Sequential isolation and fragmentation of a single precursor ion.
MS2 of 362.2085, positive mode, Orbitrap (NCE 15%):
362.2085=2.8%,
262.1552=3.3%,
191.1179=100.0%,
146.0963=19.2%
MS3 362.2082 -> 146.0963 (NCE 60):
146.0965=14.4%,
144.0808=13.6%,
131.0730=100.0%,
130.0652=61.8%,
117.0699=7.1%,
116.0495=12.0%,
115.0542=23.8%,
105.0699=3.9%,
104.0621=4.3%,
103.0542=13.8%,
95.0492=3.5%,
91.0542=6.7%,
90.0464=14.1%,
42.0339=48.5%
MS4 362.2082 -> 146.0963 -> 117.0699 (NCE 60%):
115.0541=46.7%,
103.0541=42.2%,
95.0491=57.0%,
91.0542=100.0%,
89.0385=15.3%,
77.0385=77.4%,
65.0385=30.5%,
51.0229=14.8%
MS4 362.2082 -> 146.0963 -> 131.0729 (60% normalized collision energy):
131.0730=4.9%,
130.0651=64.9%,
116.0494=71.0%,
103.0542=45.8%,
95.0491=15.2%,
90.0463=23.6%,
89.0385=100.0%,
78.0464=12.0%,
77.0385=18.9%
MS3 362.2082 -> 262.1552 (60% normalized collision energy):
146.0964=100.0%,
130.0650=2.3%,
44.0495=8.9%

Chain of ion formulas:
C19H28N3O4+ -(C9H16N2O4)-> C10H12N+ -(CH3N)-> C9H9+
C19H28N3O4+ -(C9H16N2O4)-> C10H12N+ -(CH3)-> C9H9N+
C19H28N3O4+ -(C5H8O2)-> C14H20N3O2+
adduct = [M+H]+
formula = C19H27N3O4
class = Carboxylic acids and derivatives / Amino acids, peptides, and analogues
name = Semagacestat
smiles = C1CN(C)C(=O)C(NC(=O)C(C)NC(=O)C(O)C(C)C)c2ccccc21
